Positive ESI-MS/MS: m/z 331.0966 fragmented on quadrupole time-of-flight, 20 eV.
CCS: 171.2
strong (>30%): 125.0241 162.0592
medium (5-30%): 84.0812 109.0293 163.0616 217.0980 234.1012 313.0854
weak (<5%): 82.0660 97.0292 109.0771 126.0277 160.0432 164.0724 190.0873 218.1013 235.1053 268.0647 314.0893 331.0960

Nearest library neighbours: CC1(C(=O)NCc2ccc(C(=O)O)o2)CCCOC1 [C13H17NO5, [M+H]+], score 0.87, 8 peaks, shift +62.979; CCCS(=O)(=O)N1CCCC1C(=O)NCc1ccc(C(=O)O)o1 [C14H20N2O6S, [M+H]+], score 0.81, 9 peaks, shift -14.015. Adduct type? [M+H]+. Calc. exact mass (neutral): 330.0886. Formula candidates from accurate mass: C13H18N2O6S (+2.3 ppm), C22H10N4 (-3.7 ppm), C12H21F2O4PS (+8.2 ppm); 83 CHNOPSFCl formulas within 10 ppm. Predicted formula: C13H18N2O6S. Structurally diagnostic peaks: 84.0812 = tetrahydropyridinium (piperidine type). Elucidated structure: CS(=O)(=O)N1CCCCC1C(=O)NCc1ccc(C(=O)O)o1. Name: 5-{[(1-methanesulfonylpiperidin-2-yl)formamido]methyl}furan-2-carboxylic acid.
